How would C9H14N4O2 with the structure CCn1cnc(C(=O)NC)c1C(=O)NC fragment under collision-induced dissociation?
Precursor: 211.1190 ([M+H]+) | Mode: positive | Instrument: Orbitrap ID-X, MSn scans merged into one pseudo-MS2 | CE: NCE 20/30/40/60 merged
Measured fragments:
strong (>30%): 81.045 180.077 [C8H10N3O2+]
medium (5-30%): 67.029 68.013 95.024 137.071 [C7H9N2O+] 151.050 [C7H7N2O2+] 166.098 193.109 [C9H13N4O+] 211.120 [C9H15N4O2+]
